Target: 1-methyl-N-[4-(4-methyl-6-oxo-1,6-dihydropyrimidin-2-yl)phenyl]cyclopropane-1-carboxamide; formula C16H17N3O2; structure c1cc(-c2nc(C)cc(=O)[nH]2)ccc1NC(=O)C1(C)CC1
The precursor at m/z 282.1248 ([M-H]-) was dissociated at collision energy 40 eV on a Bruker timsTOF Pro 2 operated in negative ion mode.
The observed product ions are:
mz,intensity
92.049,29
93.010,21
117.045,100
184.066,35
198.068,12
199.073,82
200.084,34
226.098,21
282.121,52
Ion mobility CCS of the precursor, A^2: 189.6
